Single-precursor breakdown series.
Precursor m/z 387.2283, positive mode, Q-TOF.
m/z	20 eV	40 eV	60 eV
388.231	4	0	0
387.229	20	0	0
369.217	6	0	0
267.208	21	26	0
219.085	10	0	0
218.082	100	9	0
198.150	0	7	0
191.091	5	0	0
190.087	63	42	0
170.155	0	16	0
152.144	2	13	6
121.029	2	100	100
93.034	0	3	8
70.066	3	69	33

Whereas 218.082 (C12H12NO3+) is the most intense fragment under gentle conditions, 121.029 (C7H5O2+) prevails under harsh ones.
Q: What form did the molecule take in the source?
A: [M+H]+
Q: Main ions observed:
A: 267.208 C15H27N2O2+; 218.082 C12H12NO3+; 190.087 C11H12NO2+; 170.155 C10H20NO+; 152.144 C10H18N+; 121.029 C7H5O2+; 70.066 C4H8N+
Q: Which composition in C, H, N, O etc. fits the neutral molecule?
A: C22H30N2O4
Q: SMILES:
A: c1ccc(O)c(C(=O)N2CCCC2C(=O)N2CC(C)(C)OC3(CCCC3)C2)c1
